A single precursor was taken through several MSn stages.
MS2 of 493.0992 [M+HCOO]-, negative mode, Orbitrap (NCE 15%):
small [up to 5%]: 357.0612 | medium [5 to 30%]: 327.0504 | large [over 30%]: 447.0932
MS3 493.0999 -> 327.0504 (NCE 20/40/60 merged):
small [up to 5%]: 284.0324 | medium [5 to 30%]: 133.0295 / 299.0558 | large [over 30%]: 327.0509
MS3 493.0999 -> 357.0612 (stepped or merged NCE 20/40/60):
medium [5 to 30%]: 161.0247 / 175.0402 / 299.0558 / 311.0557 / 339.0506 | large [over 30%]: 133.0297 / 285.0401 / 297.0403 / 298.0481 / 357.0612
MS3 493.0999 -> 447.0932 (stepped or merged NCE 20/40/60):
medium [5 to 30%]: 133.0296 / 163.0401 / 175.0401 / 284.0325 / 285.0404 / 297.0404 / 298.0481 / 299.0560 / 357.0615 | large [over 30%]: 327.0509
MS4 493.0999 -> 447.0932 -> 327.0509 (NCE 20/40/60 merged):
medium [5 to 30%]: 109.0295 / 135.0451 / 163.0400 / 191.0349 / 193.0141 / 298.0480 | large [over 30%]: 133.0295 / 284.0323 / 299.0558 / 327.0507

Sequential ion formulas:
C22H21O13- -(C5H10O6)-> C17H11O7-
C22H21O13- -(C4H8O5)-> C18H13O8-
C22H21O13- -(CH2O2)-> C21H19O11- -(C4H8O4)-> C17H11O7-
Q: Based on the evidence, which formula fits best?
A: C21H20O11
Q: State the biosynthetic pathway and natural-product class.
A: Shikimates and Phenylpropanoids; Flavonoids; Flavones
Q: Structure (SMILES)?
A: O=c1cc(-c2ccc(O)c(O)c2)oc2c(C3OC(CO)C(O)C(O)C3O)c(O)cc(O)c12
Q: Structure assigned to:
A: Orientin
